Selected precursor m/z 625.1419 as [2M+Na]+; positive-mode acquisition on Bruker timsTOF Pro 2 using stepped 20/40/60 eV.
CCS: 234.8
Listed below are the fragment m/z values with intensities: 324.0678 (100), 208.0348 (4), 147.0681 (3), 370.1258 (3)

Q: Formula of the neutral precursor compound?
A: C16H15NO3S
Q: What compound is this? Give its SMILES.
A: OC(=O)C1CCN(C(=O)c2ccc(C)s2)c2ccccc21
